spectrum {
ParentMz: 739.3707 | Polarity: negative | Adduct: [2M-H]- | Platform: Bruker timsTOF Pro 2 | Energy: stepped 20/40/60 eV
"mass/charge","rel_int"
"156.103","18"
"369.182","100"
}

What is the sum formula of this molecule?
C21H26N2O4
Groups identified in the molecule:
carboxylic acid; amide; benzene ring; piperidine
Compound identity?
3-{1-[4-(5-phenyl-1,3-oxazol-2-yl)butanoyl]piperidin-3-yl}propanoic acid
Deduced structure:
O=C(CCCc1ncc(-c2ccccc2)o1)N1CCCC(CCC(=O)O)C1
